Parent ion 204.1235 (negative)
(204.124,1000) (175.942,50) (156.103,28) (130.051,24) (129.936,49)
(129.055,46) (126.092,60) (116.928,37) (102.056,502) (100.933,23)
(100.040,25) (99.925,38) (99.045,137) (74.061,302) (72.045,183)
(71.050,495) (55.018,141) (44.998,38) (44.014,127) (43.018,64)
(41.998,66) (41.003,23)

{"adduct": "[M-H]-", "formula": "C9H19NO4", "class": "Fatty amides", "smiles": "CC(C)(CO)C(O)C(=O)NCCCO", "instrument": "Orbitrap ID-X", "collision_energy": "stepped or merged NCE 20/30/60"}
